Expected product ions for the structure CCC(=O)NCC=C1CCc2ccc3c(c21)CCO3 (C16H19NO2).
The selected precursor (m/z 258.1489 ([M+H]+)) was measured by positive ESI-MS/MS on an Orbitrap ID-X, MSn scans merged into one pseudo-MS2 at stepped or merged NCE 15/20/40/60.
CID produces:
**dominant [above 30% of base peak]** 141.0698 142.0776 185.0960
**intermediate [5-30%]** 115.0542 128.0620 129.0697 152.0619 157.0646 157.1009 169.0648 170.0725
**minor [below 5%]** 91.0542 144.0568 165.0698 258.1490
